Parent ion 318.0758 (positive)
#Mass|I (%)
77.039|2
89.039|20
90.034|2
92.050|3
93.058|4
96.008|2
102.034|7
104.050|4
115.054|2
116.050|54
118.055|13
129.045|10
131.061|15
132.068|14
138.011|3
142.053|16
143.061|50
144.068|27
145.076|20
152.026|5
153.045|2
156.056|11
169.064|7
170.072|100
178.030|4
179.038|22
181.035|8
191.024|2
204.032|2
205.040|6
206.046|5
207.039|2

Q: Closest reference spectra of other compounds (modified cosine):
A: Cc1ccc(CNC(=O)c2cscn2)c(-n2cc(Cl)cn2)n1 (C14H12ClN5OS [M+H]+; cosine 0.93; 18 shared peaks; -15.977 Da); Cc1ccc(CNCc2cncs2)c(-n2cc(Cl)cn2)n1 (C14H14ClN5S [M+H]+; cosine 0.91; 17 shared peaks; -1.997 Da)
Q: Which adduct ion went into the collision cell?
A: [M+H]+
Q: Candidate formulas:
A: C11H15N3O6S (+1.2 ppm), C14H12ClN5O2 (+1.8 ppm), C10H20ClNO6S (-4.6 ppm), C12H16FN3O2S2 (+5.4 ppm), C9H12ClF4N5O (+5.9 ppm); 67 CHNOPSFCl formulas within 10 ppm
Q: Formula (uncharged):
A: C14H12ClN5O2
Q: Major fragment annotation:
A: 170.072 C10H8N3+, 143.061 C9H7N2+, 142.053 C9H6N2+, 131.061 C8H7N2+, 89.039 C7H5+
Q: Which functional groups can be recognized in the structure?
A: amide, pyridine, pyrazole, aryl chloride
Q: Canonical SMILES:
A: Cc1ccc(CNC(=O)c2ccon2)c(-n2cc(Cl)cn2)n1
Q: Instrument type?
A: Bruker timsTOF Pro 2
Q: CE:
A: 60 eV
Q: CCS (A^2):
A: 170.4
